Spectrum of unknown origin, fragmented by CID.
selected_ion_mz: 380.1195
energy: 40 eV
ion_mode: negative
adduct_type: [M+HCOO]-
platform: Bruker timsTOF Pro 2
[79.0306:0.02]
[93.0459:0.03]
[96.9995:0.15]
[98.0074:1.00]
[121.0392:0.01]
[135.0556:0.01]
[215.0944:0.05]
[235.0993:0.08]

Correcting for [M+HCOO]-, the parent compound comes out at 380.1195 - 44.9982 = 335.1213 Da.
Formula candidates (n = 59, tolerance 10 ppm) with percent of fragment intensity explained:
C15H18FN5OS -0.9 ppm, 100%
C18H17N5S +2.5 ppm, 100%
C10H13F4N9 -5.1 ppm, 100%
No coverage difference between C15H18FN5OS and C18H17N5S was observed; formula = C15H18FN5OS (-0.9 ppm, RDBE 9).
Which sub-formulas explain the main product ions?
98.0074 C4H4NS-, loss of C12H15FN4O3
96.9995 C4H3NS-, loss of C12H16FN4O3
Bond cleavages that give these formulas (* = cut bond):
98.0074 *Nc1ccsc1
96.9995 *Nc1ccsc1
The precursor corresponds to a C15H18FN5OS species with structure O=C(NCC1CC(F)CN1Cc1cncnc1)Nc1ccsc1.
Note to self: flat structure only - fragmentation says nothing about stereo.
